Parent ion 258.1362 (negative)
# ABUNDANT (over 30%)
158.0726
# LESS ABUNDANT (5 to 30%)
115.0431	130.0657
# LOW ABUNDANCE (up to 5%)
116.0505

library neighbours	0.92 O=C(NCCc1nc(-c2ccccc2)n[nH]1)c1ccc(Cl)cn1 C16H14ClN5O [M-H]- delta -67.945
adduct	[M-H]-
formula	C13H17N5O
groups	urea, benzene ring
smiles	CN(C)C(=O)NCCc1nc(-c2ccccc2)n[nH]1
instrument	Bruker timsTOF Pro 2
collision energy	40 eV
ccs	165.3
